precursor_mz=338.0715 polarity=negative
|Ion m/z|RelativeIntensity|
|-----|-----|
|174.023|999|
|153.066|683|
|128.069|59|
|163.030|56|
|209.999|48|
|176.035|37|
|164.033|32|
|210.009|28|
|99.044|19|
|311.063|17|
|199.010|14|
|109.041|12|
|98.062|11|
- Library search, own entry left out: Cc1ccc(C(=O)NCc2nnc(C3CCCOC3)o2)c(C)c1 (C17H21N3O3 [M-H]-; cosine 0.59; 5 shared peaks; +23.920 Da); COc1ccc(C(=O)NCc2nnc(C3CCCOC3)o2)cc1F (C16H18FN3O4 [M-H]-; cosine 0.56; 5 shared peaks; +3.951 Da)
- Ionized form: [M-H]-
- Empirical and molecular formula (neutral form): C15H15ClFN3O3
- Molecular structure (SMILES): O=C(NCc1nnc(C2CCCOC2)o1)c1ccc(F)cc1Cl
- Instrument: Bruker timsTOF Pro 2
- CE: 40 eV
- Collision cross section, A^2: 180.7
